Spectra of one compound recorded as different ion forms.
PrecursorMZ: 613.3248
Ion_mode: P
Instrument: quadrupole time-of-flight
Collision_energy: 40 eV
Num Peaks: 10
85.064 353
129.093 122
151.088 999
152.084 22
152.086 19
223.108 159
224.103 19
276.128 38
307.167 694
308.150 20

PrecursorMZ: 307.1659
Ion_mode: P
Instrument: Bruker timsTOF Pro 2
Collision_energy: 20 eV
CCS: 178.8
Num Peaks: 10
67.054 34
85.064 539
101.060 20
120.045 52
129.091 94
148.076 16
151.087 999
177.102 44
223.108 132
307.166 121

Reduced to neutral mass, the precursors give 306.1588 from 613.3248 as [2M+H]+, 306.1586 from 307.1659 as [M+H]+.
Formula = C16H22N2O4
Fragments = from the [M+H]+ precursor, 223.108 C11H15N2O3+, 151.087 C8H11N2O+, 129.091 C7H13O2+, 120.045 C7H6NO+, 85.064 C5H9O+
Smiles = C(=O)(Nc1ccc(C(=O)NC)cc1)C(C)OCC1CCCO1
